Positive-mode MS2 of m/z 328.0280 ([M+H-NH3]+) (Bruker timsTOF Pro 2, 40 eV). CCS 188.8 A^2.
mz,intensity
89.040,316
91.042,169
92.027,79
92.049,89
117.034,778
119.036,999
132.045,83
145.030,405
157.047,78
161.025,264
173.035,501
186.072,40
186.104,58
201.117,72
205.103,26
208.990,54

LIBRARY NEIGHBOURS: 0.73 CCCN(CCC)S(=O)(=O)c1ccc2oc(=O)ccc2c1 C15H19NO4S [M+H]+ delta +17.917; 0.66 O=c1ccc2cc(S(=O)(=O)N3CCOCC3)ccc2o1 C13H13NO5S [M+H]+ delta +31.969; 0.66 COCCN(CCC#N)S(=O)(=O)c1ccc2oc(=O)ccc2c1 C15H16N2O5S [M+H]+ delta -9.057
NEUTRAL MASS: 344.0467
FORMULA: C16H12N2O5S
FRAGMENTS: 119.036 C7H5NO+; 117.034 C8H5O+; 89.040 C7H5+
SMILES: NC(=O)c1ccc(NS(=O)(=O)c2ccc3oc(=O)ccc3c2)cc1
